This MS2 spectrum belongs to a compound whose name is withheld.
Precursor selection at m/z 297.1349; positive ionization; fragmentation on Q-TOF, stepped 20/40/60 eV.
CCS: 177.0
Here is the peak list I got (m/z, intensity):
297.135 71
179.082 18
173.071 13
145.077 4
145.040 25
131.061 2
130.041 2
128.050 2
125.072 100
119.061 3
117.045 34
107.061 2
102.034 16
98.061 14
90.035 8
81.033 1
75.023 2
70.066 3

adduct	[M+H]+
neutral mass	296.1273
precursor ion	C16H17N4O2+
fragments	145.040 C8H5N2O+; 125.072 C6H9N2O+; 117.045 C7H5N2+
formula	C16H16N4O2
groups	amide, nitrile, benzene ring, pyrimidine
smiles	Cc1ncn(CCC(=O)Nc2cccc(C#N)c2)c(=O)c1C
